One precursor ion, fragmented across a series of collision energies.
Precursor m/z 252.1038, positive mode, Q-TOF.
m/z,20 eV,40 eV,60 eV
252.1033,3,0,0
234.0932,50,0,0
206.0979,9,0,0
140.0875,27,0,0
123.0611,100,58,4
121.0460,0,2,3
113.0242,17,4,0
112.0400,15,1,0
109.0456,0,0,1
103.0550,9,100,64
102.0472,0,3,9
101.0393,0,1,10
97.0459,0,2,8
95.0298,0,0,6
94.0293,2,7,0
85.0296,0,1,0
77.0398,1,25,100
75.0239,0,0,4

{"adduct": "[M+H]+", "fragments": "234.0932 C13H13FNO2+, 140.0875 C8H11FN+, 123.0611 C8H8F+, 113.0242 C5H5O3+", "formula": "C13H14FNO3", "smiles": "c1c(F)cccc1CCNC(=O)C1CC1C(=O)O"}
